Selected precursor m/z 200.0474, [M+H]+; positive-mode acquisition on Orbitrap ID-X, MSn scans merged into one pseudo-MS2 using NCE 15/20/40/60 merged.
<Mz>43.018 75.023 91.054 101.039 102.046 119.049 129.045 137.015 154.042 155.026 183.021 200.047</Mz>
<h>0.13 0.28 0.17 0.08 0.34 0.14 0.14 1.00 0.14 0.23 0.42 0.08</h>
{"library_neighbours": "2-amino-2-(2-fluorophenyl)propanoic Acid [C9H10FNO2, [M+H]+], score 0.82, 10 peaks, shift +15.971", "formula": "C9H10ClNO2", "class": "Organic acids and derivatives / Carboxylic acids and derivatives", "smiles": "CC(N)(C(=O)O)c1ccccc1Cl"}
